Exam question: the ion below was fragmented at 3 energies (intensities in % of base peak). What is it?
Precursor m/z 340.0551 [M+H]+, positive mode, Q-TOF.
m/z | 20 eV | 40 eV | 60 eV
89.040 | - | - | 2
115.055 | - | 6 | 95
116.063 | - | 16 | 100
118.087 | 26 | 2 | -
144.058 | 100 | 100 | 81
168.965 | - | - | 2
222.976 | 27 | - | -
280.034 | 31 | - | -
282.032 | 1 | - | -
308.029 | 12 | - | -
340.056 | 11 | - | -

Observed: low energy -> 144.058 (C10H8O+) base peak; high energy -> 116.063 (C9H8+) base peak.
MS2 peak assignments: 308.029 C14H15BrNO2+, 280.034 C13H15BrNO+, 222.976 C10H8BrO+, 144.058 C10H8O+, 118.087 C5H12NO2+, 116.063 C9H8+, 115.055 C9H7+. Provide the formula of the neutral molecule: C15H18BrNO3. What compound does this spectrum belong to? methyl 2-{[2-(4-bromophenyl)cyclopropyl]formamido}-2-methylpropanoate. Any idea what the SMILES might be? COC(=O)C(C)(C)NC(=O)C1CC1c1ccc(Br)cc1.
